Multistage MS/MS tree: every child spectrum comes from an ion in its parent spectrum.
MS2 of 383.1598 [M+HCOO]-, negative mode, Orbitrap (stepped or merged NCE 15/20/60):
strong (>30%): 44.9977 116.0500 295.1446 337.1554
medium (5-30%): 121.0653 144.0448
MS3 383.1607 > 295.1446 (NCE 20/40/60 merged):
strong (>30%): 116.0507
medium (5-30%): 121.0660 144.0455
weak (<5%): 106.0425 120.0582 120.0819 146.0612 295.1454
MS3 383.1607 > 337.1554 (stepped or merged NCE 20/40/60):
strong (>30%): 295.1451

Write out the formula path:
C21H23N2O5- -(C3H4O3)-> C18H19N2O2-
C21H23N2O5- -(CH2O2)-> C20H21N2O3-
FORMULA	C20H22N2O3
SMILES	COc1cc(C)cc(CNC(=O)C2Cc3ccccc3N2C(C)=O)c1
